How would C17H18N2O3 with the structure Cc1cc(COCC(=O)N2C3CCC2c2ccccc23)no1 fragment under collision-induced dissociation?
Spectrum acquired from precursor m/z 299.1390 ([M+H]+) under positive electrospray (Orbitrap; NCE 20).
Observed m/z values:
strong (>30%): 126.0546 154.0495
medium (5-30%): 114.0547 129.0695 171.0762
